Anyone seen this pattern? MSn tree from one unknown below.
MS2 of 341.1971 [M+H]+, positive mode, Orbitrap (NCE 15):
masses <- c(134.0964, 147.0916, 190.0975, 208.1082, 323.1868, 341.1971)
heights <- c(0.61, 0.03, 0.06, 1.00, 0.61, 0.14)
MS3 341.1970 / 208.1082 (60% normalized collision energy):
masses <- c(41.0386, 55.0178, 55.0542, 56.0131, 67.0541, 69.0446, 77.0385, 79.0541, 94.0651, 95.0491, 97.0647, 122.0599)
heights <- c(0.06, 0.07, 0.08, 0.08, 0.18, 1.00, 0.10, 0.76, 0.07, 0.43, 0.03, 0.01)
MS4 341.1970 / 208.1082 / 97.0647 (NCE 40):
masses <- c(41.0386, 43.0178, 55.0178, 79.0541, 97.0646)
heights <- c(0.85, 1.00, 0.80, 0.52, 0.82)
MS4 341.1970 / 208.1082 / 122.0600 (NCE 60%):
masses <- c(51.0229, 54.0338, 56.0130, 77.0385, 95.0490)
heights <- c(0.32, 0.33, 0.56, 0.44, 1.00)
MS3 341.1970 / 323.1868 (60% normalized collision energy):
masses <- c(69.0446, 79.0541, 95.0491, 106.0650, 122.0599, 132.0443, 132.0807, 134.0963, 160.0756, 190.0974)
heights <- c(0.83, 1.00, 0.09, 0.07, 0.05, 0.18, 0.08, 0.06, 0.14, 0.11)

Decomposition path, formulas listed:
C19H25N4O2+, minus C9H11N gives C10H14N3O2+, minus C4H5N3O gives C6H9O+
C19H25N4O2+, minus C9H11N gives C10H14N3O2+, minus C3H6N2O gives C7H8NO+
C19H25N4O2+, minus H2O gives C19H23N4O+
What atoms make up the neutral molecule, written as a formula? C19H24N4O2
Give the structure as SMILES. O=C(NC1CC(Cn2cccn2)CC1O)N1CCCc2ccccc21
